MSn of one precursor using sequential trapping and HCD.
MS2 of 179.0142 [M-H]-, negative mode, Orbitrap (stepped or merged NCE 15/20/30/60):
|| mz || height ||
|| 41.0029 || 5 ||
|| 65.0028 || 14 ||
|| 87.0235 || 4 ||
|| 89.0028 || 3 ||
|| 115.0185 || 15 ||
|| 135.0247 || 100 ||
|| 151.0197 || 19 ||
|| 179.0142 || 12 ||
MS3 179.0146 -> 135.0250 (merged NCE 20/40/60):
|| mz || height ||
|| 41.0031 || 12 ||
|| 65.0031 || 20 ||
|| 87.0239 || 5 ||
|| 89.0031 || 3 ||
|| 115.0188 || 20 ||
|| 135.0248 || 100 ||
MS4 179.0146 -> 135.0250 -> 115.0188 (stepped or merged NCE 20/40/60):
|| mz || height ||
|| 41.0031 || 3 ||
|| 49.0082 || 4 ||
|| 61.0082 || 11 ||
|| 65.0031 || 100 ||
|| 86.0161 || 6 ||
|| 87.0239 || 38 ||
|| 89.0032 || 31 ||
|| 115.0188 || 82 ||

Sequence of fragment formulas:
C9H4FO3- -(CO2)-> C8H4FO- -(FH)-> C8H3O-
Formula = C9H5FO3
Smiles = c1c(F)ccc2occ(C(=O)O)c12
